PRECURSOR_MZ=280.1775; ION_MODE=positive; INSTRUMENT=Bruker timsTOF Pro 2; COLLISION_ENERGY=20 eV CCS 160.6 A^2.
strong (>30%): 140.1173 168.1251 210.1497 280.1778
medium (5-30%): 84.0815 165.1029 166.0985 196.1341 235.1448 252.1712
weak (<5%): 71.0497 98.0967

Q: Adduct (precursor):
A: [M+H]+
Q: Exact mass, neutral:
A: 279.1695
Q: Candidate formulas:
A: C13H21N5O2 (+2.5 ppm), C11H26N3O3P (-3.4 ppm), C13H29NOS2 (+4.2 ppm), C10H25N5O2S (-9.6 ppm); 8 CHNOPSFCl formulas within 10 ppm
Q: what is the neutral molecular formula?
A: C13H21N5O2
Q: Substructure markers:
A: 84.0815 = tetrahydropyridinium (piperidine type)
Q: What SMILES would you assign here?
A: O=C(CC1CCCO1)N1CCCCC1Cc1nn[nH]n1
